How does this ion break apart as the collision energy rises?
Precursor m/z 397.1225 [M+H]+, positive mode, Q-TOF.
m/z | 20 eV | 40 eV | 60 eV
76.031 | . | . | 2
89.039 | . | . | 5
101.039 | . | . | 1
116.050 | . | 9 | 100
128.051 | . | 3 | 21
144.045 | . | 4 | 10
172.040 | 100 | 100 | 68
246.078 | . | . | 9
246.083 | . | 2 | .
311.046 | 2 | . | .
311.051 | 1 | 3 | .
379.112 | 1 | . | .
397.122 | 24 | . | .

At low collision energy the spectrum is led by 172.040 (C10H6NO2+); at high energy, 116.050 (C8H6N+) takes over.
{"formula": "C21H20N2O4S", "smiles": "O=C(Nc1cccc(S(=O)(=O)C2CCCC2)c1)c1cc2ccccc2[nH]c1=O"}
